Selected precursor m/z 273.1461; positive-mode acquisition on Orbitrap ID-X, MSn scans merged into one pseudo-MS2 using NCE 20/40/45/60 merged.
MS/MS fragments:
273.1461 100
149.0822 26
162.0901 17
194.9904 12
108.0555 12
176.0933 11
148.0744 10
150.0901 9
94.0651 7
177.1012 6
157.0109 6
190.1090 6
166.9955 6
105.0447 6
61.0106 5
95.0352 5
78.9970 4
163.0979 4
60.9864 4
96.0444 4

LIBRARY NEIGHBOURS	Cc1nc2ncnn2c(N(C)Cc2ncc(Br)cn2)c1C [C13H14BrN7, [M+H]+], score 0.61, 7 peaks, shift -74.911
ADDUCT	[M+H]+
FORMULA	C13H16N6O
SMILES	Cc1cc(CN(C)c2c(C)c(C)nc3ncnn23)no1
